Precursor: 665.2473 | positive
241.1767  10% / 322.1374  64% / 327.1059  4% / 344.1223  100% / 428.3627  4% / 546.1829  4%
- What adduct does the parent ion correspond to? [2M+Na]+
- Which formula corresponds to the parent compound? C16H17F2N3O2
- RDB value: 9
- Instrument: Bruker timsTOF Pro 2
- Which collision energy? 60 eV
- Collision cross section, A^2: 240.1
